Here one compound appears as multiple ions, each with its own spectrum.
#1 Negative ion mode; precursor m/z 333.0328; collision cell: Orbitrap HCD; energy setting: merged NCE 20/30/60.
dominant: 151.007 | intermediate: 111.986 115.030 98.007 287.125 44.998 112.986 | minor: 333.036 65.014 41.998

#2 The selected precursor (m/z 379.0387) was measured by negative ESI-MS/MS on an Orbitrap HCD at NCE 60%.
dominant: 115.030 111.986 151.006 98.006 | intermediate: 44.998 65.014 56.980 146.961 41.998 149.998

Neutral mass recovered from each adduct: 334.0401 from 333.0328 as [M-H]-; 334.0405 from 379.0387 as [M+HCOO]-.
- Which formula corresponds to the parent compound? C13H11ClN6OS
- Assign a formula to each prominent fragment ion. from the [M-H]- precursor, 98.007 C4H4NS-, 41.998 CNO-
- In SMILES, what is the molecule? Cc1ncc(CNC(=O)c2ccc(-n3cnnn3)cc2Cl)s1
